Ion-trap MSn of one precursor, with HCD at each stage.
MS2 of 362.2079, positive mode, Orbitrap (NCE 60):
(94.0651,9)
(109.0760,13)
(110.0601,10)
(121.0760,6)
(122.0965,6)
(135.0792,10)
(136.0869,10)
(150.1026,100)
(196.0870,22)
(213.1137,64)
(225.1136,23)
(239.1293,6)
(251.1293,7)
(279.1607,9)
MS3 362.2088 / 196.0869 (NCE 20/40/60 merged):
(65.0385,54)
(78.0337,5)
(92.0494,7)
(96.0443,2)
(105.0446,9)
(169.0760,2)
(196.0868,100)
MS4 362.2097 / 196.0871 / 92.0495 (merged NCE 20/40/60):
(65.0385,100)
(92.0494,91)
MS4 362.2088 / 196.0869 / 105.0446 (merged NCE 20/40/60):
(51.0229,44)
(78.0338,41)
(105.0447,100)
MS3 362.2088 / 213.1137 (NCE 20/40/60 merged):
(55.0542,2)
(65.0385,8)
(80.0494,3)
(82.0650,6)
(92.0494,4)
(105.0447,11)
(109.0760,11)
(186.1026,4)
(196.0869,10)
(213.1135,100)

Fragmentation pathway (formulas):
C20H24N7+, minus C8H14N4 gives C12H10N3+, minus C6H5N gives C6H5N2+
C20H24N7+, minus C8H11N3 gives C12H13N4+
Which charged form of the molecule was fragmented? [M+H]+
Anyone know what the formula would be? C20H23N7
Candidate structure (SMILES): Cc1nc(C2CCCN(c3nc(-c4cccnc4)nc4c3CCC4)C2)n[nH]1
